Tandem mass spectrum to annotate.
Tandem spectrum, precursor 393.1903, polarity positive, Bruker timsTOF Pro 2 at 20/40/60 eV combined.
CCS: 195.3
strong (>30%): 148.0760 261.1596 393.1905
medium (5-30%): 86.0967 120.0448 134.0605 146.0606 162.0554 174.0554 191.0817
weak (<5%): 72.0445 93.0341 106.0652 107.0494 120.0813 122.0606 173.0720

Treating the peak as [M+Na]+ leaves a neutral of 393.1903 - 22.9892 = 370.2011 Da.
Elemental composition C20H26N4O3 (+1.6 ppm, RDBE 10), picked from 56 formulas within 10 ppm.
Consistent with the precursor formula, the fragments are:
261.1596 C15H21N2O2+, loss of C5H5N2NaO
191.0817 C10H11N2O2+, loss of C10H15N2NaO
174.0554 C10H8NO2+, loss of C10H18N3NaO
148.0760 C9H10NO+, loss of C11H16N3NaO2
146.0606 C9H8NO+, loss of C11H18N3NaO2
134.0605 C8H8NO+, loss of C12H18N3NaO2
120.0448 C7H6NO+, loss of C13H20N3NaO2
Correct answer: CCC(CC)NC(=O)C1CN(Cc2noc(C3CC3)n2)c2ccccc2O1 with formula C20H26N4O3
